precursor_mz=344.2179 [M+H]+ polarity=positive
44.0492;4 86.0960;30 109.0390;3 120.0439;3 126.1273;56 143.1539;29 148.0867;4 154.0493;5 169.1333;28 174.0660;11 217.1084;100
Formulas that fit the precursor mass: C16H29N3O5 (-0.3 ppm), C12H25F4N7 (-0.4 ppm), C22H27F2N (-1.6 ppm), C10H30N7O4P (+2.7 ppm), C17H25N7O (-4.2 ppm); 13 CHNOPSFCl formulas within 5 ppm
Candidate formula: C17H25N7O
Enter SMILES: Cc1nnnn1-c1cccc(NC(=O)NCCN2CCC(C)CC2)c1
Instrument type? Orbitrap ID-X
Which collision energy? NCE 30%
